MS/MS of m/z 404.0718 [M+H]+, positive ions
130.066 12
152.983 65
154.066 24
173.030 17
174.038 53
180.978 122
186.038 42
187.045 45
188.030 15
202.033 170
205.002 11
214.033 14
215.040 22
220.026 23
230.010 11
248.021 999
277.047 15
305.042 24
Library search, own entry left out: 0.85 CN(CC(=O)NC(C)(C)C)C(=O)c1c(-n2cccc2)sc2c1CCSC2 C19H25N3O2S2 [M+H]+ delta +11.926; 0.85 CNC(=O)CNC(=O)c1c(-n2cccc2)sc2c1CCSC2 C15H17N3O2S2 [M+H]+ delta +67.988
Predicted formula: C16H16F3N3O2S2
Functional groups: amide; thioether; thiophene; trifluoromethyl
Suggested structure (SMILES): O=C(CNC(=O)c1c(-n2cccc2)sc2c1CCSC2)NCC(F)(F)F
Instrument: Bruker timsTOF Pro 2
CE: 20/40/60 eV combined
Collision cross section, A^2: 189.3
